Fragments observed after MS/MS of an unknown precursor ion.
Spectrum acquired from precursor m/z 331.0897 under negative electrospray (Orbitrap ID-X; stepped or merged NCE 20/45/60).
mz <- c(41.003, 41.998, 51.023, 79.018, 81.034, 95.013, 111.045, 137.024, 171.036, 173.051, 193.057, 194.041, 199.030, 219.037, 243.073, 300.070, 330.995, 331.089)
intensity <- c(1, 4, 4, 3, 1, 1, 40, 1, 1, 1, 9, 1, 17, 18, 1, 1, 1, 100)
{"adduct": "[M-H]-", "neutral_mass": "332.0972", "formula": "C17H14F2N2O3", "smiles": "COCc1ccc(C(=O)Nc2cc(C)nc3c(F)cc(F)cc23)o1"}
